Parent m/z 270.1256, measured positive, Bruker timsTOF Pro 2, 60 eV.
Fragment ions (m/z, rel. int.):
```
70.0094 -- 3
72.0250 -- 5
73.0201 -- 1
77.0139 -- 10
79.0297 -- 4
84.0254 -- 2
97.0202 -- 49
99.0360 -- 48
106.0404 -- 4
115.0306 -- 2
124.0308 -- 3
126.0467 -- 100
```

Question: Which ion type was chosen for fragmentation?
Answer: [M+H]+
Question: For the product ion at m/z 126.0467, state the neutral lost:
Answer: C7H12O3
Question: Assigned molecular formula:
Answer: C12H16FN3O3
Question: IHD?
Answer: 6
Question: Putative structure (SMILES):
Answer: O=C(O)C(CNc1ncc(F)cn1)C1CCOCC1
Question: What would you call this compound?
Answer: 3-[(5-fluoropyrimidin-2-yl)amino]-2-(oxan-4-yl)propanoic acid
